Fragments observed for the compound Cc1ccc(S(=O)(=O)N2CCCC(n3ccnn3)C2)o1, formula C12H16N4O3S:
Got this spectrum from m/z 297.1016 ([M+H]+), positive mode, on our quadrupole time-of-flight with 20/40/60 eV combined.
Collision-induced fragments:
strong (>30%): 228.0696 144.9959 97.0289
medium (5-30%): 174.0226 164.1077
weak (<5%): 297.1025 81.0341 69.0344 136.1126 131.0403 84.0815 82.0659
CCS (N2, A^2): 166.7
